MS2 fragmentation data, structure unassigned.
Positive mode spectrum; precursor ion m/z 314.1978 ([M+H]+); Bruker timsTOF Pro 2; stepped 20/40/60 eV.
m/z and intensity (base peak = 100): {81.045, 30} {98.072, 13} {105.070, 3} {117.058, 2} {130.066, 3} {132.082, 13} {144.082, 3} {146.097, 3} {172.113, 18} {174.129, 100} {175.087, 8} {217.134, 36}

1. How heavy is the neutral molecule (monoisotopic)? 313.1903
2. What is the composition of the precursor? C17H24N5O+
3. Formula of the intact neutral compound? C17H23N5O
4. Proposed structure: CC(NC(=O)NCc1cc[nH]n1)c1cccc(N2CCCC2)c1
